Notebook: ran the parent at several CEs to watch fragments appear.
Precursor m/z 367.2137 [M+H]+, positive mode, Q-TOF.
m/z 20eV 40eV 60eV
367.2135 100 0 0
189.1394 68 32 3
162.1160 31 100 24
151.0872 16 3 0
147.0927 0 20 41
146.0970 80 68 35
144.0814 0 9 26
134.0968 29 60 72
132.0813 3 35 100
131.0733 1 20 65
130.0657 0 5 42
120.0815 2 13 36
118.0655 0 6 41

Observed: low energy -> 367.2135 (C21H27N4O2+) base peak; high energy -> 132.0813 (C9H10N+) base peak.
1. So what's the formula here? C21H26N4O2
2. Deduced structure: CNC(=O)c1cccc(NC(=O)C(C)N2CCN(C)c3ccccc3C2)c1
